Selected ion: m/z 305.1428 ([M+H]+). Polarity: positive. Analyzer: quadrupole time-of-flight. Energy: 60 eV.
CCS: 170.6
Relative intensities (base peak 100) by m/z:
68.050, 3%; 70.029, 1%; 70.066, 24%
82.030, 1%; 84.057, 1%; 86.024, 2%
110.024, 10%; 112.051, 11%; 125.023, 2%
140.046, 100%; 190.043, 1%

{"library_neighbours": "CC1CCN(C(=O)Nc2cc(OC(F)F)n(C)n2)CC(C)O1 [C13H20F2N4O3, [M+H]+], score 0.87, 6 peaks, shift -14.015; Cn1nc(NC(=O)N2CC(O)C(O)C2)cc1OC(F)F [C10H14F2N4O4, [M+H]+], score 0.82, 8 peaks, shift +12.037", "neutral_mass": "304.1347", "candidate_formulas": "C12H18F2N4O3 (+2.7 ppm), C14H24O5S (+3.5 ppm), C8H17FN10S (+4.2 ppm), C14H25ClN2OS (-6.9 ppm); 31 CHNOPSFCl formulas within 10 ppm", "formula": "C12H18F2N4O3", "fragments": "140.046 C5H6N3O2+; 70.066 C4H8N+; 68.050 C4H6N+", "rdbe": "5", "smiles": "N(C(=O)N1CCC(OCC)C1)c1cc(OC(F)F)n(C)n1"}
